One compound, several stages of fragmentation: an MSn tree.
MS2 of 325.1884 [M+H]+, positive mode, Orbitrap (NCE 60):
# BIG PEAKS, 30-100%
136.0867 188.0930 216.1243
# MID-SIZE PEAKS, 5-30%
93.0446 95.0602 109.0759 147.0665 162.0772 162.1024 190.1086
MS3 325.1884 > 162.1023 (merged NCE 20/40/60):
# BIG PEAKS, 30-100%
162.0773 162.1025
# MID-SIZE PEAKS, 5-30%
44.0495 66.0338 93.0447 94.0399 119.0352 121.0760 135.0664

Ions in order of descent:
C16H21N8+ -(C7H9N5)-> C9H12N3+
Predicted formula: C16H20N8. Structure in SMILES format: CCn1cnc2c(N3CCN(c4ccnc(C)n4)CC3)ncnc21.
